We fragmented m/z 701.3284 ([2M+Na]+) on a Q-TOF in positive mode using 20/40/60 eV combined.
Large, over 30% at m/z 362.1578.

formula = C18H21N5O2
